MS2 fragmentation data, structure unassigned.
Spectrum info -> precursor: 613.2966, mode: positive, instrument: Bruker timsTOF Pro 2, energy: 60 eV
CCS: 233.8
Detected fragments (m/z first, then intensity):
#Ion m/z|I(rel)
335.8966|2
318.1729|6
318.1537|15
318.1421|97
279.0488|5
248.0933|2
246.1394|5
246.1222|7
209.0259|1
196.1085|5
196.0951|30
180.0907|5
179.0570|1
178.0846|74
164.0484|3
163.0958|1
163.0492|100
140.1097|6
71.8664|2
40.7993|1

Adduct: [2M+Na]+
Anyone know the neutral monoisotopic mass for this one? 295.1532
Molecular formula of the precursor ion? C28H42N6NaO8+
Q: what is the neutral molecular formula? C14H21N3O4
Index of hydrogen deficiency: 6
Functional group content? carboxylic acid, amide, pyrazole
Please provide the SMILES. CCc1cc(C(=O)N(CCC(=O)O)CC2CCCO2)n[nH]1
Known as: 3-[1-(5-ethyl-1H-pyrazol-3-yl)-N-[(oxolan-2-yl)methyl]formamido]propanoic acid
